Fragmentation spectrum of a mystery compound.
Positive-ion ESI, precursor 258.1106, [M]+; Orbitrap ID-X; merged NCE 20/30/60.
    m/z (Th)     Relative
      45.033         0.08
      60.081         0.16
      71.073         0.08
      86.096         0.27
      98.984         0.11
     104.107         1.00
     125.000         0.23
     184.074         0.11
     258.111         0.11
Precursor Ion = C8H21NO6P+
Formula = C8H21NO6P+
Groups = alcohol, quaternary ammonium, phosphate
Smiles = C[N+](C)(C)CCOP(=O)(O)OCC(O)CO
Name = Choline Alfoscerate
